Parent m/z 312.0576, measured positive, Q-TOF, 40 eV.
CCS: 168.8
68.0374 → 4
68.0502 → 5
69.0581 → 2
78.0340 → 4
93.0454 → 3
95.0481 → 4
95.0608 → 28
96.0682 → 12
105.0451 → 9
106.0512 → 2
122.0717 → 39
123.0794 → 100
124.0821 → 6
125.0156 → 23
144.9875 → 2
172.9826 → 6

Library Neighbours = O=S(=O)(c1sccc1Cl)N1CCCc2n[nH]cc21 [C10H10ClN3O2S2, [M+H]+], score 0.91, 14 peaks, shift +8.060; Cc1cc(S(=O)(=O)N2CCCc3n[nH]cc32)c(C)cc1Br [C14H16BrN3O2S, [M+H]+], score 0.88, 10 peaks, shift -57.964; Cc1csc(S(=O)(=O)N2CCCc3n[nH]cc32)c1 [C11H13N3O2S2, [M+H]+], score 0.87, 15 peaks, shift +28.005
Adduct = [M+H]+
Formula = C13H14ClN3O2S
Smiles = Cc1cccc(S(=O)(=O)N2CCCc3n[nH]cc32)c1Cl
